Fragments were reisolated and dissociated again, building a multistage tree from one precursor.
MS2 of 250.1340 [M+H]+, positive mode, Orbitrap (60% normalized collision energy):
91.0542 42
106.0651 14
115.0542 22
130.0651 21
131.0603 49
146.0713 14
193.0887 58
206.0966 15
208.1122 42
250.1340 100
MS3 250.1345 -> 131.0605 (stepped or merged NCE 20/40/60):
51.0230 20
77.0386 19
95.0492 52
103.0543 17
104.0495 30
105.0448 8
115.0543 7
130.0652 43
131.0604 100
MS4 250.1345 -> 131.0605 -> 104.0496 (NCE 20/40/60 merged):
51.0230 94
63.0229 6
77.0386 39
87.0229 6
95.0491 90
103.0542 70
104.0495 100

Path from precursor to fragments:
C16H16N3+ -(C8H9N)-> C8H7N2+ -(CHN)-> C7H6N+
Determine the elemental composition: C16H15N3. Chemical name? epinastine. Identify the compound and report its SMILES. NC1=NCC2c3ccccc3Cc3ccccc3N12.
